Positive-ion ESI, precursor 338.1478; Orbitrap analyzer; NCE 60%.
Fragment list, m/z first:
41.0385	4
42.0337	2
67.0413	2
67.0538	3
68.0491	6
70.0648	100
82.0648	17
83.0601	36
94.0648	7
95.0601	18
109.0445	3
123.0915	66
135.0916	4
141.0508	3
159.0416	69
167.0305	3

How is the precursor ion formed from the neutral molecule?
[M+H]+
Determine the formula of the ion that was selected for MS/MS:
C17H19F3N3O+
Assign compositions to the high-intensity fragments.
159.0416 C8H6F3+; 123.0915 C7H11N2+; 70.0648 C4H8N+
State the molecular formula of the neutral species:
C17H18F3N3O
Q: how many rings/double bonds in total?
9
Substructure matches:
amide; benzene ring; imidazole; trifluoromethyl
Predicted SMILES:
Cc1nccn1CC1CN(C(=O)Cc2cccc(C(F)(F)F)c2)C1
